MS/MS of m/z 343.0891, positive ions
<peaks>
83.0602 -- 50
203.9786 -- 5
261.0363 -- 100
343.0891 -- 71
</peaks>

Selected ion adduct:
[M+H]+
Deduce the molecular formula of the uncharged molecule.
C13H18N4O3S2
Precursor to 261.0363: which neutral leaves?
C4H6N2
Deduced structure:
Cc1cc(S(N)(=O)=O)sc1C(=O)NCCCn1ccnc1C
Which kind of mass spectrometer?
Orbitrap ID-X
Which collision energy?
NCE 20
